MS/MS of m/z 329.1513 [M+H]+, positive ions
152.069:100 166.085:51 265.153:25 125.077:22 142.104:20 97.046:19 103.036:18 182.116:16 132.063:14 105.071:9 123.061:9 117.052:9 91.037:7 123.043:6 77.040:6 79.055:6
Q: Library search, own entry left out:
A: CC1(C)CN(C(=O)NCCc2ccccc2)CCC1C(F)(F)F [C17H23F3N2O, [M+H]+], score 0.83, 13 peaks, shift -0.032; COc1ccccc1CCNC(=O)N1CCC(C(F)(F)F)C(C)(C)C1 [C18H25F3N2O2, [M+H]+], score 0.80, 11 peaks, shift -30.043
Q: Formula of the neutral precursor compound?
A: C13H23F3N2O2S
Q: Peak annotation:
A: 265.153 C12H20F3N2O+; 166.085 C7H11F3N+; 152.069 C6H9F3N+; 142.104 C8H13FN+; 103.036 C5H5F2+
Q: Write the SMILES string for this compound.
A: CC(CS(C)=O)NC(=O)N1CCC(C(F)(F)F)C(C)(C)C1
Q: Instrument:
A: Bruker timsTOF Pro 2
Q: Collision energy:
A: 60 eV
Q: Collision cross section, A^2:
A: 170.4
